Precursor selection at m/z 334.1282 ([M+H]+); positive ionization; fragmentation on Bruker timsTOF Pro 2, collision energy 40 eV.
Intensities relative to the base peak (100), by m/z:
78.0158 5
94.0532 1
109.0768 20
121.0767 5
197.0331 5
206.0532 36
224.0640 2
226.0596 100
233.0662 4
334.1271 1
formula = C16H14F3N5
smiles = Cn1cnc2c1CCN(c1nc(C(F)(F)F)nc3ccccc13)C2
name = 4-{1-methyl-1H,4H,5H,6H,7H-imidazo[4,5-c]pyridin-5-yl}-2-(trifluoromethyl)quinazoline
